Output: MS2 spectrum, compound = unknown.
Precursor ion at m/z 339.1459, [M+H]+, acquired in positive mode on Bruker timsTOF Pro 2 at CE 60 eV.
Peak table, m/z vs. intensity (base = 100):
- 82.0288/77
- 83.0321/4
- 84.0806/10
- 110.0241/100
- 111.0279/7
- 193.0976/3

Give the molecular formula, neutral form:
C18H18N4O3
Best-matching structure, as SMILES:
o1nc(C)cc1C(=O)N1CCCCC1c1nc(-c2ccccc2)no1
